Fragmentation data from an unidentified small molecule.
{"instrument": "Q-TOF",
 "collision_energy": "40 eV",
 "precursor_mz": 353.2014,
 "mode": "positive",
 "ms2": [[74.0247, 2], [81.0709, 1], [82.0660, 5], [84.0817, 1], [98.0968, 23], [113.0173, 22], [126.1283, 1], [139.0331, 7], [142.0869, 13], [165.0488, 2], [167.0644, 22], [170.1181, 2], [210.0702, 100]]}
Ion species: [M+H]+. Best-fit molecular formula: C17H28N4O2S. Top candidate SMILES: CCOC1(C)CCN(C(=O)NC2CCN(c3nccs3)CC2)CC1. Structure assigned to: 4-ethoxy-4-methyl-N-[1-(1,3-thiazol-2-yl)piperidin-4-yl]piperidine-1-carboxamide.
